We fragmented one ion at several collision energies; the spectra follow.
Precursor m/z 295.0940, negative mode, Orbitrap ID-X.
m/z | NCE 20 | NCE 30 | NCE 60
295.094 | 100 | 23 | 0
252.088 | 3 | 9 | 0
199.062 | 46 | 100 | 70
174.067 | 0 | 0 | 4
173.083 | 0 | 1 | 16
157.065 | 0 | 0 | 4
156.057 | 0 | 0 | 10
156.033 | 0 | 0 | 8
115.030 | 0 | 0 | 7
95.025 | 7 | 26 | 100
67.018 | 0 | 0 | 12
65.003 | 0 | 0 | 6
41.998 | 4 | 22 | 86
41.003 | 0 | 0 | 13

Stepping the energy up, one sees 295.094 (C14H11N6O2-) lose its lead to 95.025 (C4H3N2O-).
Determine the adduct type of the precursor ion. [M-H]-. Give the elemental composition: C14H12N6O2. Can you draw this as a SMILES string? Cc1nc(-c2cccc(NC(=O)c3ccc(=O)[nH]n3)c2)n[nH]1.
